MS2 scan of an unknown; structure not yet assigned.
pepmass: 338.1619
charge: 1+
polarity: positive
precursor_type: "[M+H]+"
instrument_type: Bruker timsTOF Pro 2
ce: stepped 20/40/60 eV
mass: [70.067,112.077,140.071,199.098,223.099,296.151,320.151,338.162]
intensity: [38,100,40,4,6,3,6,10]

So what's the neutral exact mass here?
337.1539
Label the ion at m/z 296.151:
C16H18N5O+
Top-ranked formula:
C18H19N5O2
Annotated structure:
CC(=O)N1CCCC1C(=O)Nc1cc(C)n(-c2cccc(C#N)c2)n1
